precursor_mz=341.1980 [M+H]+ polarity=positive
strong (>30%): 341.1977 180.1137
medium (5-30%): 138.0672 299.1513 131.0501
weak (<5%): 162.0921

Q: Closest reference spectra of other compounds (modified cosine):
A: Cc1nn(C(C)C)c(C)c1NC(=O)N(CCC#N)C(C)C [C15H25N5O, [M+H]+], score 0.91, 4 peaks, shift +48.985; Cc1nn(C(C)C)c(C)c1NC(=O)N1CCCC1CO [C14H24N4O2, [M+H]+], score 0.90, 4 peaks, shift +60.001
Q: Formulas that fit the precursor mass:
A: C11H26ClFN8O (+1.5 ppm), C19H24N4O2 (+2.3 ppm), C15H30ClFN2O3 (-6.4 ppm); 37 CHNOPSFCl formulas within 10 ppm
Q: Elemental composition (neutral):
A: C19H24N4O2
Q: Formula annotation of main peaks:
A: 299.1513 C16H19N4O2+, 180.1137 C9H14N3O+, 138.0672 C6H8N3O+, 131.0501 C9H7O+
Q: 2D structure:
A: Cc1nn(C(C)C)c(C)c1NC(=O)N(C)Cc1cc2ccccc2o1
Q: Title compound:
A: 1-[(1-benzofuran-2-yl)methyl]-3-[3,5-dimethyl-1-(propan-2-yl)-1H-pyrazol-4-yl]-1-methylurea
Q: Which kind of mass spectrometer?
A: Bruker timsTOF Pro 2
Q: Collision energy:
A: 20 eV
Q: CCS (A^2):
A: 187.8
